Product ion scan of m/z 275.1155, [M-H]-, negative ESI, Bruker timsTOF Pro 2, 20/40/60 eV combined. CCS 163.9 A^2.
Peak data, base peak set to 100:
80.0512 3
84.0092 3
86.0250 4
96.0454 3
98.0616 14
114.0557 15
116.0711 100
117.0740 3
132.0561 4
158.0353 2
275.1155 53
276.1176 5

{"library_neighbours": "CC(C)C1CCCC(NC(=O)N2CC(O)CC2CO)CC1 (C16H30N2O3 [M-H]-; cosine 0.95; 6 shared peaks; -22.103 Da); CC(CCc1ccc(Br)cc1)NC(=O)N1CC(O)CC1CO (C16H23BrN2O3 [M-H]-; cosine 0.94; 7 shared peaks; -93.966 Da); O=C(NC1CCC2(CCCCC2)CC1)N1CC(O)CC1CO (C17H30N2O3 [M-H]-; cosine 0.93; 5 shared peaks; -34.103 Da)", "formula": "C13H16N4O3", "smiles": "O=C(Nc1cnn2ccccc12)N1CC(O)CC1CO", "name": "4-hydroxy-2-(hydroxymethyl)-N-{pyrazolo[1,5-a]pyridin-3-yl}pyrrolidine-1-carboxamide"}
